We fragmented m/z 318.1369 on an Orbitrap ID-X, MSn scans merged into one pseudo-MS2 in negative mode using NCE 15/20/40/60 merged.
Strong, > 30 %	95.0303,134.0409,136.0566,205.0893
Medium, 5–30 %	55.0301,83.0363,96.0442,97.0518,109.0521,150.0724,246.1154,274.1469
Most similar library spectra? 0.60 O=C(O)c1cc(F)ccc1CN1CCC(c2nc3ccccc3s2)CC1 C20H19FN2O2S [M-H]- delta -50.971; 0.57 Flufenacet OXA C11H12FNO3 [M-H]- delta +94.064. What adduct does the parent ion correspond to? [M-H]-. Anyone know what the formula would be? C15H18FN5O2. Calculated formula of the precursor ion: C15H17FN5O2-. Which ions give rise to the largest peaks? 136.0566 C8H7FN-, 134.0409 C8H5FN-, 95.0303 C6H4F-. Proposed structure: Cn1cnnc1N1CCN(C(C(=O)O)c2ccc(F)cc2)CC1.
